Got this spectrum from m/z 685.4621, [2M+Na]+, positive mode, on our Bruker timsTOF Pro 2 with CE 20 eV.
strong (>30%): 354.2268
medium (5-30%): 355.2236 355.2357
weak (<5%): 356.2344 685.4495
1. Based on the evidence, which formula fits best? C18H29N5O
2. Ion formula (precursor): C36H58N10NaO2+
3. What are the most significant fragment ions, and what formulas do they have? 354.2268 C18H29N5NaO+
